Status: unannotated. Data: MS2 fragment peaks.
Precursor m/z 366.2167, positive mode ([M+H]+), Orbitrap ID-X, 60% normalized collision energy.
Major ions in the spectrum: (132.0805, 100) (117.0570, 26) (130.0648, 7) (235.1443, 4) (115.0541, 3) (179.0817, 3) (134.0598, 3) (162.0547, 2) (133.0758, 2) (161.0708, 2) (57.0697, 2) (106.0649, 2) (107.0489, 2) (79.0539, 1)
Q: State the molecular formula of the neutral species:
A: C22H27N3O2
Q: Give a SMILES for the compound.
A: CC(C)CN(C(=O)c1cc(C2CC2)[nH]c(=O)c1)C1CCCc2cccnc21
